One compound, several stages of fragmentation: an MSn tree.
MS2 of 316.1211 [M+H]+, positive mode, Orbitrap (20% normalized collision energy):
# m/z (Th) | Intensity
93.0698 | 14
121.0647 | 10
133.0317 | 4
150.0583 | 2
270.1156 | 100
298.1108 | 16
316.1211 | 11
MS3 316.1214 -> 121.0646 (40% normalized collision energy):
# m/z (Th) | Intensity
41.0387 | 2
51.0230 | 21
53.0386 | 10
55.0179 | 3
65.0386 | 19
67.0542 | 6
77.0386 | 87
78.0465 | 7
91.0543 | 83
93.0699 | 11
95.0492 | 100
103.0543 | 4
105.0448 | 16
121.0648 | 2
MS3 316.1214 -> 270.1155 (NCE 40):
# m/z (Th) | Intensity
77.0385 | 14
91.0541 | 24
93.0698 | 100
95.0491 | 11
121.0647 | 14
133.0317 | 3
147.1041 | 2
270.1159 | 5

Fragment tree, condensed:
C14H22NO5S+ -(C6H13NO4S)-> C8H9O+
C14H22NO5S+ -(CH2O2)-> C13H20NO3S+
Formula: C14H21NO5S
Name: 2-{[(1,1-dioxo-1lambda6-thiolan-3-yl)methyl]carbamoyl}spiro[3.3]heptane-2-carboxylic acid
Smiles: O=C(O)C1(C(=O)NCC2CCS(=O)(=O)C2)CC2(CCC2)C1
